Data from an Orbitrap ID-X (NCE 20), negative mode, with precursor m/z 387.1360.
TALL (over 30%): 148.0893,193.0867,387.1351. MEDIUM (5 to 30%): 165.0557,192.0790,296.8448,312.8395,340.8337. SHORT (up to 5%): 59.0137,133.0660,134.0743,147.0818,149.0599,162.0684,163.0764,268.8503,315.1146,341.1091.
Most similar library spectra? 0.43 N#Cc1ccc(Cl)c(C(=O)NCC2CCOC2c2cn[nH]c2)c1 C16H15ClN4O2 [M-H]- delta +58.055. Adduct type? [M-H]-. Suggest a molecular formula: C22H25ClO4. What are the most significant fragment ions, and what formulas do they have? 193.0867 C11H13O3-; 192.0790 C11H12O3-; 148.0893 C10H12O-. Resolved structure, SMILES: Cc1c(CCC(=O)O)ccc(OCc2cc(Cl)cc3c2OC(C)(C)C3)c1C.
